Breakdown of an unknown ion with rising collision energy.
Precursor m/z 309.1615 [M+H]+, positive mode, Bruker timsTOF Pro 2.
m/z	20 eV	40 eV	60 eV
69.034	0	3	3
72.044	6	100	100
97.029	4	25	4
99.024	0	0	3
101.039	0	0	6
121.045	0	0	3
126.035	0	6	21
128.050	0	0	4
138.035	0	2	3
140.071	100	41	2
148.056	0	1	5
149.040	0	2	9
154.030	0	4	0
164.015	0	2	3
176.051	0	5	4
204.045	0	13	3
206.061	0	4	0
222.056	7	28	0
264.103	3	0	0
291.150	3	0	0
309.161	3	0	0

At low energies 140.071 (C7H10NO2+) dominates the spectrum; 72.044 (C3H6NO+) does so at high energies.
1. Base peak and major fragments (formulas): 222.056 C11H9FNO3+; 204.045 C11H7FNO2+; 140.071 C7H10NO2+; 126.035 C6H5FNO+; 97.029 C5H5O2+; 72.044 C3H6NO+
2. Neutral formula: C16H21FN2O3
3. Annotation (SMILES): CC(C)Oc1ccc(NC(=O)C2(C(=O)N(C)C)CC2)c(F)c1
